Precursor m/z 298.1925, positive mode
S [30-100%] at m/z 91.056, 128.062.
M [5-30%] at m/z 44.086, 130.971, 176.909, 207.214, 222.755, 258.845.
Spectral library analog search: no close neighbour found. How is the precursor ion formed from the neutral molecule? [M+H-H2O]+. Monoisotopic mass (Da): 315.1947. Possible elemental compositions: C18H25N3O2 (+3.5 ppm), C15H29ClF3N (+5.5 ppm), C11H22FN9O (+8.4 ppm); 19 CHNOPSFCl formulas within 10 ppm. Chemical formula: C18H25N3O2. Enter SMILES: CC(=O)NC1CCCN(C(=O)CN2CCc3c(C)cccc32)C1. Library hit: N-{1-[2-(4-methyl-2,3-dihydro-1H-indol-1-yl)acetyl]piperidin-3-yl}acetamide. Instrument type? Bruker timsTOF Pro 2. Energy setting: 40 eV. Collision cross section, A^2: 167.1.
